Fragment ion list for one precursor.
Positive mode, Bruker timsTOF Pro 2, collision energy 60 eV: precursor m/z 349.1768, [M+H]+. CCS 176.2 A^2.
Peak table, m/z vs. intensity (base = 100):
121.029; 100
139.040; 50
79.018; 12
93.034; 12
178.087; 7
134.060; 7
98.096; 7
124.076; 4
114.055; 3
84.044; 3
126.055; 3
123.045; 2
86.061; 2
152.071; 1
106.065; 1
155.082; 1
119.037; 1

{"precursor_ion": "C18H25N2O5+", "fragments": "178.087 C10H12NO2+, 139.040 C7H7O3+, 134.060 C8H8NO+, 124.076 C7H10NO+, 121.029 C7H5O2+, 98.096 C6H12N+, 93.034 C6H5O+, 79.018 C5H3O+", "formula": "C18H24N2O5", "rdbe": "8", "groups": "carboxylic acid; amide; lactam; furan", "smiles": "o1c(CN(C)C(=O)C2CC(=O)N(C3CCCC3)C2)cc(C(=O)O)c1C"}
